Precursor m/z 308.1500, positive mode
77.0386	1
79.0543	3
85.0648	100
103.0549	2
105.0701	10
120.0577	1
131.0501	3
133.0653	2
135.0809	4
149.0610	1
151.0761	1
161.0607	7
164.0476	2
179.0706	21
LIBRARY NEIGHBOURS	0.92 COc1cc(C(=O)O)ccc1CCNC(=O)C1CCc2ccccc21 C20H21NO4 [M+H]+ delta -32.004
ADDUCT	[M+H]+
CANDIDATE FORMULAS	C9H18F5N5O (-1.4 ppm), C12H17F4N5 (+2.3 ppm), C16H21NO5 (+2.4 ppm), C17H22FNOS (+6.9 ppm); 23 CHNOPSFCl formulas within 10 ppm
FORMULA	C16H21NO5
FRAGMENTS	179.0706 C10H11O3+, 105.0701 C8H9+, 85.0648 C5H9O+
GROUPS	carboxylic acid; amide; methoxy; benzene ring
SMILES	COc1cc(C(=O)O)ccc1CCNC(=O)C1(C)CCCO1
INSTRUMENT	Bruker timsTOF Pro 2
COLLISION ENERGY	40 eV
CCS	171.6
